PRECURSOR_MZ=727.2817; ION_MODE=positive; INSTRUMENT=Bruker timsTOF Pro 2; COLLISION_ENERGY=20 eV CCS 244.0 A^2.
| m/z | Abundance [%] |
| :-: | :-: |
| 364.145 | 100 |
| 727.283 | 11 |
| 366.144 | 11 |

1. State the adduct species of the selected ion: [2M+H]+
2. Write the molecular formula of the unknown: C16H21N5O3S
